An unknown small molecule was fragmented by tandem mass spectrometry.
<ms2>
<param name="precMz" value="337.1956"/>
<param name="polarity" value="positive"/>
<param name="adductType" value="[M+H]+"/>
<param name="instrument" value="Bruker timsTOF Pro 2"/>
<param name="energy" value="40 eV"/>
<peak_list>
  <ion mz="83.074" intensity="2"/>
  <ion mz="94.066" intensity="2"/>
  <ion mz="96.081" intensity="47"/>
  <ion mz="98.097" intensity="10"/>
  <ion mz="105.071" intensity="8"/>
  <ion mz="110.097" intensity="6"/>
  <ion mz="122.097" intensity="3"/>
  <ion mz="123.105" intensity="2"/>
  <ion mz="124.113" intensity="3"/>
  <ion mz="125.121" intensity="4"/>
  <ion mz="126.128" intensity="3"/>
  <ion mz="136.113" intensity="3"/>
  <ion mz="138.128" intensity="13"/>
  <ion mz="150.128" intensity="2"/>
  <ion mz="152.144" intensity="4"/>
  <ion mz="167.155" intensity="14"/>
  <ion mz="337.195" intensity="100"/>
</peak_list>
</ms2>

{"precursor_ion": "C18H29N2O2S+", "formula": "C18H28N2O2S", "smiles": "C1CC(C2CCN(S(=O)(=O)c3ccccc3CC)C2)CCN1C"}
